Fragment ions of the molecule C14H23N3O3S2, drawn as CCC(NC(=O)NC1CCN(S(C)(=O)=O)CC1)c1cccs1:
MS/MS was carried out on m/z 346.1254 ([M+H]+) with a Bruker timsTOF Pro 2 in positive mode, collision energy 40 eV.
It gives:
mz_values <- c(83.072, 84.081, 91.055, 97.011, 99.007, 108.012, 125.043, 127.038, 162.059, 179.086)
intensity_values <- c(4, 19, 4, 93, 6, 14, 100, 7, 46, 5)
annotation <- c("C5H9N+", "C5H10N+", NA, "C5H5S+", NA, "C2H6NO2S+", "C7H9S+", NA, "C6H12NO2S+", NA)
Collision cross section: 174.6
